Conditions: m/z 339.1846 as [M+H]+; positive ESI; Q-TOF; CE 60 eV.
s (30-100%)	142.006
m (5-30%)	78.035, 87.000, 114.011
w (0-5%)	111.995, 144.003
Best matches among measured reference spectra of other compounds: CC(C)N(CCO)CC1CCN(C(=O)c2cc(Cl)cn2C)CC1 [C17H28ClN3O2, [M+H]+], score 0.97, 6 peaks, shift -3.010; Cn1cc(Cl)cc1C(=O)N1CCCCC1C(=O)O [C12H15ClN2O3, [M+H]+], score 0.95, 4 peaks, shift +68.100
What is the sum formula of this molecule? C18H27ClN2O2
Looking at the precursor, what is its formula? C18H28ClN2O2+
Main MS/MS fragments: 142.006 C6H5ClNO+, 114.011 C5H5ClN+, 78.035 C5H4N+
Top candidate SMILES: C1(C2CC(C)CCC2O)CCCCN1C(=O)c1cc(Cl)cn1C
